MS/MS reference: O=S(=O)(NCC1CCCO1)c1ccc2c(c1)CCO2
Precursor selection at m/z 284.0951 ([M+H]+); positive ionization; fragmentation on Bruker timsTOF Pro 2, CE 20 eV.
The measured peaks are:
over 30%:
183.012 [C8H7O3S+] 84.081 [C5H10N+]
5 to 30%:
284.095 [C13H18NO4S+] 135.045 119.049 [C8H7O+]
up to 5%:
185.007 67.054 [C5H7+]
Ion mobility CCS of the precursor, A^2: 164.4
